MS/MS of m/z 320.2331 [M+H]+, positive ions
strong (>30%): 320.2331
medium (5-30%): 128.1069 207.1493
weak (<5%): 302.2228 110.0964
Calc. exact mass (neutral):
319.2260
Which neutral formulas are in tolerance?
C18H29N3O2 (-0.5 ppm), C11H29N9S (-2.6 ppm), C11H26FN9O (+4.4 ppm); 5 CHNOPSFCl formulas within 5 ppm
Write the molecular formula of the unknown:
C18H29N3O2
Unsaturation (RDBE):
6
Which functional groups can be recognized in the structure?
alcohol; tertiary amine
Which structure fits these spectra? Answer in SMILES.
CC(C)(C)c1ccc(=O)n(CC2CN(C3CCCCC3O)C2)n1
Instrument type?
Orbitrap ID-X
Collision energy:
NCE 20%
